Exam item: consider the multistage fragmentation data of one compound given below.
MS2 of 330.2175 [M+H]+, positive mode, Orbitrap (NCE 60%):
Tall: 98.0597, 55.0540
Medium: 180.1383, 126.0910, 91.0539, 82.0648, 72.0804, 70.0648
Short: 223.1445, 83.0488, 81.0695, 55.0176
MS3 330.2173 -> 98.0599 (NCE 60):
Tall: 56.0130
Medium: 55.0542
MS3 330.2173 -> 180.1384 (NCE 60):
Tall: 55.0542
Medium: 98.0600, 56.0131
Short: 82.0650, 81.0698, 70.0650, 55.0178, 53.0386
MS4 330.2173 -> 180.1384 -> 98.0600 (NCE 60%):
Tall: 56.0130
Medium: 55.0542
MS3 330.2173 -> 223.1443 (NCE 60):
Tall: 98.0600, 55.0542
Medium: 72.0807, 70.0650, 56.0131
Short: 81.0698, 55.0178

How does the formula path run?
C19H28N3O2+ -(C14H20N2O)-> C5H8NO+
C19H28N3O2+ -(C8H10N2O)-> C11H18NO+ -(C6H10)-> C5H8NO+
C19H28N3O2+ -(C7H9N)-> C12H19N2O2+
FORMULA: C19H27N3O2
SMILES: O=C(CC1CCN(C(=O)NCc2ccccc2)CC1)N1CCCC1
